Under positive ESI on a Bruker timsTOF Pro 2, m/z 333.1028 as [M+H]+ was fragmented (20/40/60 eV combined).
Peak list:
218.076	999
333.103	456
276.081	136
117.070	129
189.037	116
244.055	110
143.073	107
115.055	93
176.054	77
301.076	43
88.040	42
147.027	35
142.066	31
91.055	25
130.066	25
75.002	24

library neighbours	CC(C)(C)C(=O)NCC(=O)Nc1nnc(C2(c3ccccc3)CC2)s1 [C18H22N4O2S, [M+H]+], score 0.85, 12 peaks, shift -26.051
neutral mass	332.0943
formula	C15H16N4O3S
fragments	301.076 C14H13N4O2S+, 244.055 C12H10N3OS+, 218.076 C11H12N3S+, 117.070 C9H9+, 115.055 C9H7+, 88.040 C3H6NO2+
smiles	COC(=O)NCC(=O)Nc1nnc(C2(c3ccccc3)CC2)s1
